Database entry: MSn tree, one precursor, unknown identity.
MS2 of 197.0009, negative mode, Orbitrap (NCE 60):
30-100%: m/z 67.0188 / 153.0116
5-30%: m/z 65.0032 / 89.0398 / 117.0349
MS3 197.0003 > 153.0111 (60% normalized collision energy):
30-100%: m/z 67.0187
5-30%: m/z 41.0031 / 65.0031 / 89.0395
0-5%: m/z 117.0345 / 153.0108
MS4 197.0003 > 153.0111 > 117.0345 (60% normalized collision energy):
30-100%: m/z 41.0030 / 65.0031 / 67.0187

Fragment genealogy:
C9H6ClO3- -(CO2)-> C8H6ClO- -(ClH)-> C8H5O-
Adduct: [M-H]-
Formula: C9H7ClO3
Smiles: O=C(O)C1Cc2cc(Cl)ccc2O1
